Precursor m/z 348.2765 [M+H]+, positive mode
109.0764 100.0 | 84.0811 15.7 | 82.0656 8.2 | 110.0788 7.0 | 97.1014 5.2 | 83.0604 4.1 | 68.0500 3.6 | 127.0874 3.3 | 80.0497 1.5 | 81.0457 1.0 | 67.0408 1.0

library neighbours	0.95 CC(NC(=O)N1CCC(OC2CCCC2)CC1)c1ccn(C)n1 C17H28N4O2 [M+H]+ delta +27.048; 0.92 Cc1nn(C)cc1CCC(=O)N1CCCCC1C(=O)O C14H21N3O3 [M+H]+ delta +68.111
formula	C19H33N5O
fragments	109.0764 C6H9N2+; 84.0811 C5H10N+; 82.0656 C5H8N+
smiles	C1CC(C)CCC1N1CCC(NC(=O)NC(C)c2cnn(C)c2)CC1
instrument	Bruker timsTOF Pro 2
collision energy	60 eV
ccs	189.5
